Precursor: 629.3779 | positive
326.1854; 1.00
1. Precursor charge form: [2M+Na]+
2. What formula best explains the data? C17H25N3O2
3. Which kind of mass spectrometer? Bruker timsTOF Pro 2
4. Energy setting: stepped 20/40/60 eV
5. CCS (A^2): 243.2
